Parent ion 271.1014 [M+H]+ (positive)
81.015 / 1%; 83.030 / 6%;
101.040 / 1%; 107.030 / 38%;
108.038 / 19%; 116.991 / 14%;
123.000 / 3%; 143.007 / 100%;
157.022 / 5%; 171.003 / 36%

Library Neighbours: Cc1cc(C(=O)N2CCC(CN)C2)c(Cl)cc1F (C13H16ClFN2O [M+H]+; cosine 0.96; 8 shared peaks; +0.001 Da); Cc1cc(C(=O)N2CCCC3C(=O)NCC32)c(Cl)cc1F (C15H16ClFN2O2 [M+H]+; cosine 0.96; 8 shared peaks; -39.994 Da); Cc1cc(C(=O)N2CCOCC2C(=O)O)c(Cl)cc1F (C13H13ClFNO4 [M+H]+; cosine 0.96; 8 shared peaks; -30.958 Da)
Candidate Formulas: C13H16ClFN2O (+2.2 ppm), C16H15ClN2 (+6.5 ppm), C14H11FN4O (+9.0 ppm); 27 CHNOPSFCl formulas within 10 ppm
Formula: C13H16ClFN2O
Rdbe: 6
Groups: amide, primary amine, benzene ring, pyrrolidine, aryl fluoride, aryl chloride
Smiles: Cc1cc(C(=O)N2CCCC2CN)c(Cl)cc1F
Name: 1-[1-(2-chloro-4-fluoro-5-methylbenzoyl)pyrrolidin-2-yl]methanamine
Instrument: Bruker timsTOF Pro 2
Collision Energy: 60 eV
Ccs: 162.0
